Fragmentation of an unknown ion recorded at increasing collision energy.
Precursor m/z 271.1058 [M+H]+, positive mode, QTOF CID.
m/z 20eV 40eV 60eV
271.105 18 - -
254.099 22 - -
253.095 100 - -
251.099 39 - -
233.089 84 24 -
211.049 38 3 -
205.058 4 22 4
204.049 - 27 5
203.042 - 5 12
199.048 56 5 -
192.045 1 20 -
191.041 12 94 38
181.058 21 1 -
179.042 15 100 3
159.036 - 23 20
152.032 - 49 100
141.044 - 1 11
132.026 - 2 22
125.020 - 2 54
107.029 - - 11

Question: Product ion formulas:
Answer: 253.095 C13H12F3N2+; 251.099 C13H13F2N2O+; 233.089 C13H11F2N2+; 211.049 C10H6F3N2+; 204.049 C11H6F2N2+; 203.042 C11H5F2N2+; 199.048 C9H6F3N2+; 191.041 C10H5F2N2+
Question: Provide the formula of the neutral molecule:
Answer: C13H13F3N2O
Question: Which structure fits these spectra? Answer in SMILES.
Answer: N#Cc1ccc(C(F)(F)F)c(NCC2CCOC2)c1
